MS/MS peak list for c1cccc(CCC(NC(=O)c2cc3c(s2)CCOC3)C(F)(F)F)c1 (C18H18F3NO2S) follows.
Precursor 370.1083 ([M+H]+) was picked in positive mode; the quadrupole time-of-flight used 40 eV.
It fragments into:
       mz         I       ion
-----------------------------
 320.0925      0.04
 262.0519      0.03 C11H11F3NOS+
 212.0685      0.02 C11H9F3N+
 185.0581      0.05  C10H8F3+
 169.0143      0.06
 167.0171      1.00  C8H7O2S+
 165.0514      0.05  C10H7F2+
 139.0021      0.04
 137.0066      0.65
 113.0429      0.02
 111.0274      0.06
 109.0116      0.05
  91.0550      0.04
CCS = 176.8
